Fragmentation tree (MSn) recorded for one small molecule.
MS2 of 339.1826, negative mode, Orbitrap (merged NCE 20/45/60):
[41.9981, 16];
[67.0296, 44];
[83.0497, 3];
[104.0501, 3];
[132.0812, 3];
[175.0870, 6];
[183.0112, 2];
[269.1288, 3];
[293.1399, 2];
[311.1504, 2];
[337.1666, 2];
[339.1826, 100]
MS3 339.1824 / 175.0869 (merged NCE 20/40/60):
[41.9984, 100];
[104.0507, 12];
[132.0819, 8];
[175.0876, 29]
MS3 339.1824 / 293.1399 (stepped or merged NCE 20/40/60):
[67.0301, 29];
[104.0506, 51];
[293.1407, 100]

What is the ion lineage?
C19H23N4O2-, minus C9H12N2O gives C10H11N2O-
C19H23N4O2-, minus C2H6O gives C17H17N4O-
ADDUCT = [M-H]-
FORMULA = C19H24N4O2
SMILES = O=C(NC1CC(Cn2cccn2)CC1O)c1ccc(C2CCC2)nc1
